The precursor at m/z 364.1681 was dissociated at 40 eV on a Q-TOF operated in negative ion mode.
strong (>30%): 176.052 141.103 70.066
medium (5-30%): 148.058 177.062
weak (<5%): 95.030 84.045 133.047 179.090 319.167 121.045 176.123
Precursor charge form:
[M+HCOO]-
Which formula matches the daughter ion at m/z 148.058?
C9H7FN-
What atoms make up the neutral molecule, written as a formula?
C17H22FN3O2
What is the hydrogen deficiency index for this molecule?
8
Canonical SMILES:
CC(=O)N1CCCN(C(=O)NC2CC2c2cccc(F)c2)CC1
Compound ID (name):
4-acetyl-N-[2-(3-fluorophenyl)cyclopropyl]-1,4-diazepane-1-carboxamide
